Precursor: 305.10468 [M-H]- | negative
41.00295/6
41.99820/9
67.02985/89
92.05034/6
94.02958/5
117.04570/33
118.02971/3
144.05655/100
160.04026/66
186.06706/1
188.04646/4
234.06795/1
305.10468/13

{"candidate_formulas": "C9H16ClFN8O (0.0 ppm), C11H19ClF4N2O (-0.8 ppm), C17H14N4O2 (+0.9 ppm), C14H15FN4O3 (-2.8 ppm), C13H23Cl2F3 (-3.1 ppm); 22 CHNOPSFCl formulas within 5 ppm", "formula": "C17H14N4O2", "precursor_ion": "C17H13N4O2-", "diagnostic_ions": "41.99820 = cyanate", "name": "N-(3-acetylphenyl)-6-(1H-pyrazol-1-yl)nicotinamide", "smiles": "CC(=O)c1cccc(NC(=O)c2ccc(-n3cccn3)nc2)c1", "instrument": "Orbitrap ID-X", "collision_energy": "45% (normalized)"}
